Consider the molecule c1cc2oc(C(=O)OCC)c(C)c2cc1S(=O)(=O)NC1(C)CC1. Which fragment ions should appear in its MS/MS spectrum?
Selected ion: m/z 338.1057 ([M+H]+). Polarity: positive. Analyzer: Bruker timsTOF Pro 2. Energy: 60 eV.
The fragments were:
[77.039, 0.68]; [89.039, 0.17]; [90.047, 0.21]; [91.055, 1.00]; [101.039, 0.19]; [102.047, 0.37]; [103.055, 0.57]; [118.042, 0.17]; [119.050, 0.32]; [129.034, 0.19]; [131.050, 0.37]; [145.030, 0.33]; [147.045, 0.23]; [158.037, 0.43]; [174.033, 0.56]; [175.039, 0.29]
Ion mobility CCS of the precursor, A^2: 183.4
